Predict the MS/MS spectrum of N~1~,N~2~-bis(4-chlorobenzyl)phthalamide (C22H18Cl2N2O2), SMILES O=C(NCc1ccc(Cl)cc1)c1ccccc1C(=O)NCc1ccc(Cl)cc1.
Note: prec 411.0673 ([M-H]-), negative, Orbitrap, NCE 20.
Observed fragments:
mz,intensity,formula
125.0152,3,
140.0261,20,C7H7ClN-
242.0360,3,C14H9ClNO-
244.0515,100,C14H11ClNO-
268.0388,11,
270.0308,28,C15H9ClNO2-
271.0390,3,
272.0464,10,C15H11ClNO2-
288.0412,23,
393.0541,7,C22H15Cl2N2O-
411.0650,87,C22H17Cl2N2O2-
